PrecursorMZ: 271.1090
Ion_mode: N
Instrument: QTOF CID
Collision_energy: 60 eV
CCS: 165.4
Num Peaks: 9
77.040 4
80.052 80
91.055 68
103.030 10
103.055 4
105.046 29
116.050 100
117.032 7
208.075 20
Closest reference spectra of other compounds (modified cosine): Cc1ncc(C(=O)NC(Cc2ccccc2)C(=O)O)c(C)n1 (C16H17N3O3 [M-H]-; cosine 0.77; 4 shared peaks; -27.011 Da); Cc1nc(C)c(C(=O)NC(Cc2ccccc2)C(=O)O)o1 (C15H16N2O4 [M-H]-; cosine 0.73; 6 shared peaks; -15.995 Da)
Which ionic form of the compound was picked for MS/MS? [M-H]-
Molecular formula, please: C15H16N2O3
Inferred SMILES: Cn1cccc1C(=O)NC(Cc1ccccc1)C(=O)O
Give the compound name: (2R)-2-[(1-methyl-1H-pyrrol-2-yl)formamido]-3-phenylpropanoic acid
